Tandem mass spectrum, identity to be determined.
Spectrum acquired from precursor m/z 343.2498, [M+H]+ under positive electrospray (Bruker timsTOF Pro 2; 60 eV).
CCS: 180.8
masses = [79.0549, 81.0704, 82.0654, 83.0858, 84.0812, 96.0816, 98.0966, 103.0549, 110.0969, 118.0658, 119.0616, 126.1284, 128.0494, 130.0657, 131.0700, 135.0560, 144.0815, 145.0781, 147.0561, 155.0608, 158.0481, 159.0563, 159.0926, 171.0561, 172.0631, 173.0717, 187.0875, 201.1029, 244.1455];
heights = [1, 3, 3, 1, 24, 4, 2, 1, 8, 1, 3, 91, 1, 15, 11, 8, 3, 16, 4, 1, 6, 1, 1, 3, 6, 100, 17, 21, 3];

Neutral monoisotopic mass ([M+H]+): 343.2498 - 1.0073 = 342.2425 Da
Formula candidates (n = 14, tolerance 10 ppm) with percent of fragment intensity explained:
C20H30N4O +1.6 ppm, 90%
C17H31FN4O2 -1.7 ppm, 42%
C10H28F2N10O +2.8 ppm, 44%
Top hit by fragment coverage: C20H30N4O [+1.6 ppm, RDBE 8]
Going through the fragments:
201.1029 C12H13N2O+, loss of C8H18N2
187.0875 C11H11N2O+, loss of C9H20N2
173.0717 C10H9N2O+, loss of C10H22N2
145.0781 C9H9N2+, loss of C11H22N2O
126.1284 C8H16N+, loss of C12H15N3O
110.0969 C7H12N+, loss of C13H19N3O
84.0812 C5H10N+, loss of C15H21N3O; tetrahydropyridinium (piperidine type)
These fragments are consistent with 1-{1-[2-(4-methylpiperidin-1-yl)ethyl]piperidin-4-yl}-2,3-dihydro-1H-1,3-benzodiazol-2-one, C20H30N4O (CC1CCN(CCN2CCC(n3c(=O)[nH]c4ccccc43)CC2)CC1).
